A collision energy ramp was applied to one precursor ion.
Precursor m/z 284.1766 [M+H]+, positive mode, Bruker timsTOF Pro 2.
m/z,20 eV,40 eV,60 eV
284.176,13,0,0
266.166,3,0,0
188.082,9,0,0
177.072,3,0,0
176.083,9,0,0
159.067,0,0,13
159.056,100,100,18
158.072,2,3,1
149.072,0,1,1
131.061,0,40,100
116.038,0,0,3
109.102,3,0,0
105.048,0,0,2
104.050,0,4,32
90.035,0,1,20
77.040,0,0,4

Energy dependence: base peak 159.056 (C9H7N2O+) at low CE -> 131.061 (C8H7N2+) at high CE.
- From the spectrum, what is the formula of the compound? C17H21N3O
- SMILES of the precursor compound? Cc1nc2c(C(=O)NCC3(C4CC4)CCC3)cccc2[nH]1
